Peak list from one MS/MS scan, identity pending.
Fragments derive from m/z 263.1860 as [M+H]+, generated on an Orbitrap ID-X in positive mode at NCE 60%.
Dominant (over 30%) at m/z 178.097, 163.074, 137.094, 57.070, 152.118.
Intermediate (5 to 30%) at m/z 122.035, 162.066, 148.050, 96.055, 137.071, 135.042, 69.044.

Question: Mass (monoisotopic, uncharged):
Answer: 262.1794
Question: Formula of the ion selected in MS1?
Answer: C14H23N4O+
Question: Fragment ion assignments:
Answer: 178.097 C9H12N3O+, 163.074 C8H9N3O+, 162.066 C8H8N3O+, 152.118 C8H14N3+, 148.050 C7H6N3O+, 137.094 C7H11N3+, 122.035 C5H4N3O+, 57.070 C4H9+
Question: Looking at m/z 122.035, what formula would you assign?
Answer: C5H4N3O+
Question: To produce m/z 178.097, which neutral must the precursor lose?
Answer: C5H11N
Question: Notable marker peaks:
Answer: 57.070 = butyl cation
Question: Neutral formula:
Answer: C14H22N4O
Question: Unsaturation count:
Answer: 6
Question: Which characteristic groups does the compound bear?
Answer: urea, pyrimidine
Question: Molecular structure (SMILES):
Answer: CC1CC(NC(=O)Nc2cnc(C(C)(C)C)nc2)C1
Question: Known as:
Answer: 1-(2-tert-butylpyrimidin-5-yl)-3-(3-methylcyclobutyl)urea
